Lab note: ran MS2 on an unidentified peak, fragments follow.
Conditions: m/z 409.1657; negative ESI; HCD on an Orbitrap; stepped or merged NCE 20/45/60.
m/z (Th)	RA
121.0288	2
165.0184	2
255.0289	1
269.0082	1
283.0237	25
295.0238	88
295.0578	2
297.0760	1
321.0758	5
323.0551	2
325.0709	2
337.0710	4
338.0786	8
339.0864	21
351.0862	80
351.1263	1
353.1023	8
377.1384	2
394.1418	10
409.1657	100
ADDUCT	[M-H]-
NEUTRAL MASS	410.1729
FRAGMENTS	394.1418 C23H22O6-, 353.1023 C20H17O6-, 351.0862 C20H15O6-, 339.0864 C19H15O6-, 338.0786 C19H14O6-, 337.0710 C19H13O6-, 321.0758 C19H13O5-, 283.0237 C15H7O6-
FORMULA	C24H26O6
GROUPS	phenol; methoxy; benzene ring; prenyl
NAME	1-Isomangostin
SMILES	COc1c(O)cc2oc3cc(O)c4c(c3c(=O)c2c1CC=C(C)C)OC(C)(C)CC4
